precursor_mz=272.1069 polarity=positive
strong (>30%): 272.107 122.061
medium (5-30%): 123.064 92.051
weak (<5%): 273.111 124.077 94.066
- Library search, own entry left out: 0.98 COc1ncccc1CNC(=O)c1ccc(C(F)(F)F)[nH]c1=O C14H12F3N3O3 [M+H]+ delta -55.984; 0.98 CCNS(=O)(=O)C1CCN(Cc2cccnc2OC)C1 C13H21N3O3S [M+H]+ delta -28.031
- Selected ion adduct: [M+H]+
- Which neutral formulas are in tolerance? C19H13NO (-0.3 ppm), C11H17N3O3S (+2.1 ppm), C9H19F2N3S2 (+2.9 ppm), C9H22NO4PS (-4.0 ppm); 26 CHNOPSFCl formulas within 10 ppm
- Which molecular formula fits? C11H17N3O3S
- MS2 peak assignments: 122.061 C7H8NO+, 92.051 C6H6N+
- How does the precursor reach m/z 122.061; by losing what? C4H10N2O2S
- Candidate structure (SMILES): S(N)(=O)(=O)C1CCN(Cc2cccnc2OC)C1
- Which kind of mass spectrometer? Bruker timsTOF Pro 2
- Which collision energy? 20 eV
- CCS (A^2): 157.4
